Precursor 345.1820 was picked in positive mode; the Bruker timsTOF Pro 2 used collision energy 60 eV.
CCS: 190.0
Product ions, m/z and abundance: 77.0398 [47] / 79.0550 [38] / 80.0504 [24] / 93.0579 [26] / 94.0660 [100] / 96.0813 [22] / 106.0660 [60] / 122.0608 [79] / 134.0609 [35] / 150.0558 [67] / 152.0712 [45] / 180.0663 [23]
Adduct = [M+H]+
Neutral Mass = 344.1736
Precursor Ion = C19H25N2O4+
Fragments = 150.0558 C8H8NO2+; 122.0608 C7H8NO+; 94.0660 C6H8N+
Diagnostic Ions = 77.0398 = phenyl
Formula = C19H24N2O4
Rdbe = 9
Groups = amide, phenol, benzene ring
Smiles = CC(C)(C)c1cccc(NC(=O)c2coc(C3CCOCC3)n2)c1O
Name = N-(3-tert-butyl-2-hydroxyphenyl)-2-(oxan-4-yl)-1,3-oxazole-4-carboxamide
